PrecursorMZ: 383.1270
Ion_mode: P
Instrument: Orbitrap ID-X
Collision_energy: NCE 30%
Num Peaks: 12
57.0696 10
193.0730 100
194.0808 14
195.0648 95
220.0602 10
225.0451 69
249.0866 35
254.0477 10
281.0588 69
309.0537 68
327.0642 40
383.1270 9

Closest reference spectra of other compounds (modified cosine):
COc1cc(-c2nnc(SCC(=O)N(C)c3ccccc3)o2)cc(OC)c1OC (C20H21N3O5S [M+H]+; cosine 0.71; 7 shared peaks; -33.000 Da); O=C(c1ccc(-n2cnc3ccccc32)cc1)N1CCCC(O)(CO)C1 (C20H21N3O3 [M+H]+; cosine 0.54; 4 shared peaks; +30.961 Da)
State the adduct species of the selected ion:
[M+H]+
Which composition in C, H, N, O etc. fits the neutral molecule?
C17H22N2O6S
Ontology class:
Anisoles
Which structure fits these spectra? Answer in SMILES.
CCCCOC(=O)CSc1nnc(-c2cc(OC)c(OC)c(OC)c2)o1
